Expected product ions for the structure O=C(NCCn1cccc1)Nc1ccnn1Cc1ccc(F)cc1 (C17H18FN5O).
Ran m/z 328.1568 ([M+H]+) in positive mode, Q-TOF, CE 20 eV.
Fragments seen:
dominant (30-100%): [109.0452 [C7H6F+], 110.0353 [C4H4N3O+], 153.0779 [C6H9N4O+], 218.0732 [C11H9FN3O+], 219.1297]
intermediate (5-30%): [84.0558 [C3H6N3+], 111.0918 [C6H11N2+], 192.0936 [C10H11FN3+], 245.1094, 261.1156 [C13H14FN4O+], 328.1570 [C17H19FN5O+]]
minor (0-5%): [139.0758, 176.0867, 202.1030]
Collision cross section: 176.8
